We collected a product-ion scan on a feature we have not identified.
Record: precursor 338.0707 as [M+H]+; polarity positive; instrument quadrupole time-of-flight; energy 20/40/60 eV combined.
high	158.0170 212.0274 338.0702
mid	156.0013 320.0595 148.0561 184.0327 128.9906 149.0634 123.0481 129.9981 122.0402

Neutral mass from [M+H]+: 338.0707 - 1.0073 = 337.0634 Da.
Accurate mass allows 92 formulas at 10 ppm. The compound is C15H13ClFN3O3 (+1.4 ppm, 10 rings plus double bonds).
Key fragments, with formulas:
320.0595 C15H12ClFN3O2+, loss of water (H2O)
212.0274 C10H8ClFNO+, loss of C5H6N2O2
184.0327 C9H8ClFN+, loss of C6H6N2O3
158.0170 C7H6ClFN+, loss of C8H8N2O3
156.0013 C7H4ClFN+, loss of C8H10N2O3
148.0561 C9H7FN+, loss of C6H7ClN2O3
128.9906 C6H3ClF+, loss of C9H11N3O3
Bond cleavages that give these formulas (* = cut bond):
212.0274 *C1CCN(c2ccc(F)c(Cl)c2)C1=O
158.0170 *CN(*)c1ccc(F)c(Cl)c1
156.0013 *CN(*)c1ccc(F)c(Cl)c1
128.9906 *c1ccc(F)c(Cl)c1
Matched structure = N-[1-(3-chloro-4-fluorophenyl)-2-oxopyrrolidin-3-yl]-3-methyl-1,2-oxazole-5-carboxamide, C15H13ClFN3O3, Cc1cc(C(=O)NC2CCN(c3ccc(F)c(Cl)c3)C2=O)on1
